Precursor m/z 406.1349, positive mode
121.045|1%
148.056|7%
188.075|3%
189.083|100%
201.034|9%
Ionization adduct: [M+H]+. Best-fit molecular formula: C18H20FN5O3S. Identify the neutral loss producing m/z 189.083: C7H11N3O3S. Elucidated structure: CNS(=O)(=O)c1cc(C(=O)NC(c2cccc(F)c2)c2nccn2C)n(C)c1. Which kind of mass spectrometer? Bruker timsTOF Pro 2. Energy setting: 40 eV. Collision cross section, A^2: 203.0.
